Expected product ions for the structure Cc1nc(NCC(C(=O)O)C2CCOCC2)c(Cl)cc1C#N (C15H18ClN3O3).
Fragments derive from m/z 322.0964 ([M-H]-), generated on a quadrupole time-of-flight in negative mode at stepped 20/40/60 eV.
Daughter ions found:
89.0155 2
129.0337 9
130.0413 50
166.0181 100
322.0982 23
